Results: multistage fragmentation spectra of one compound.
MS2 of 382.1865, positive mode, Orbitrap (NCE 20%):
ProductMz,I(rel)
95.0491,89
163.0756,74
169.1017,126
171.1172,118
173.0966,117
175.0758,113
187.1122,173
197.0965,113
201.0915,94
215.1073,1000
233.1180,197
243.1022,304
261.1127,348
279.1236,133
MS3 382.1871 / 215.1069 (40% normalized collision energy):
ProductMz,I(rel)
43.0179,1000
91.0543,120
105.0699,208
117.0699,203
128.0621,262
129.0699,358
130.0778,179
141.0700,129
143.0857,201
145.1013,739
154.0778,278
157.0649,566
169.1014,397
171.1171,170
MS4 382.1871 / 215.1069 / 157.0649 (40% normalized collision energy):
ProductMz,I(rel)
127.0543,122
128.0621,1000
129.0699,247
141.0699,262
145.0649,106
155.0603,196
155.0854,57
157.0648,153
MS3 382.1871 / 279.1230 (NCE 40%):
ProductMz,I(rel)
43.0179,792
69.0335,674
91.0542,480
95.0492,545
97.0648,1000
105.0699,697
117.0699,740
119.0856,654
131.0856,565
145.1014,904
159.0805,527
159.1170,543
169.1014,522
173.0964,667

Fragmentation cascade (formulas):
C19H28NO7+, minus C5H13NO5 gives C14H15O2+, minus C3H6O gives C11H9O+
C19H28NO7+, minus C4H9NO2 gives C15H19O5+
{"adduct": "[M+NH4]+", "formula": "C19H24O7", "smiles": "OC1(C)CC(OC(=O)C(=C)C)C2C(=C)C(=O)OC2C=C(C)C(O)CC1=O"}
